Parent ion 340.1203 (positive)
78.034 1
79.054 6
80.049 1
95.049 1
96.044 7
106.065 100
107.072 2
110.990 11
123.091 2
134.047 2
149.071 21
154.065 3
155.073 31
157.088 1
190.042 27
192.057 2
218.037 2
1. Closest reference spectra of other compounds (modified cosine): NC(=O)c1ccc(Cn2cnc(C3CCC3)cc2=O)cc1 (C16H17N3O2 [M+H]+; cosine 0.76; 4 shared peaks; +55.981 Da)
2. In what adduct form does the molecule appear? [M+H]+
3. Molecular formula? C19H18ClN3O
4. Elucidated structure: CC(NC(=O)Cc1cccn1-c1cccc(Cl)c1)c1cccnc1
5. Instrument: Orbitrap ID-X
6. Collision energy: 60% (normalized)
